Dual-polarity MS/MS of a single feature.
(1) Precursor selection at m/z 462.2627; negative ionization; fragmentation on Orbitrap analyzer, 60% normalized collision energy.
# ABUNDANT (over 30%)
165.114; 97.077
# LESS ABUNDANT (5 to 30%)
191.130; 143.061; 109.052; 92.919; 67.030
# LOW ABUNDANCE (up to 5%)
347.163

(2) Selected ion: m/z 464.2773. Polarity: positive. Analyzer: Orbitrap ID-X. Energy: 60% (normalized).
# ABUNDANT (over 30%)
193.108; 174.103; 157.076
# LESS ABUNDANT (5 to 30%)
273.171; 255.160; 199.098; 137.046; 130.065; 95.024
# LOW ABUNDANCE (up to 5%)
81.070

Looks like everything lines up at 463.2700 from 462.2627 as [M-H]-, 463.2700 from 464.2773 as [M+H]+ neutral.
{"formula": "C25H33N7O2", "fragments": "from the [M+H]+ precursor, 273.171 C15H21N4O+, 255.160 C15H19N4+, 193.108 C9H13N4O+, 174.103 C10H12N3+, 157.076 C10H9N2+", "smiles": "CCCCNc1ncc(C(=O)NCc2ccc(-n3ccnc3)cc2)c(NC2CCC(O)CC2)n1"}
